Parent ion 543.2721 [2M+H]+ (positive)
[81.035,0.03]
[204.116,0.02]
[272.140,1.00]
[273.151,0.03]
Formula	C15H17N3O2
Fragments	272.140 C15H18N3O2+
Smiles	c1(CNC2CCCN(c3cccnc3)C2=O)ccco1
Instrument	Bruker timsTOF Pro 2
Collision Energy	20 eV
Ccs	221.3
